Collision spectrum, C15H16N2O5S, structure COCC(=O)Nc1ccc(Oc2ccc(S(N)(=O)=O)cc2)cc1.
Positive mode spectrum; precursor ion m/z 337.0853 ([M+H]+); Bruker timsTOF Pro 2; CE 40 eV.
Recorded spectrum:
133.0531,100 C8H7NO+ / 105.0576,73 C7H7N+ / 184.0764,58 C12H10NO+ / 277.0642,38 C13H13N2O3S+ / 104.0501,33 C7H6N+ / 264.0571,32 C12H12N2O3S+ / 197.0839,32 / 196.0761,29 C13H10NO+
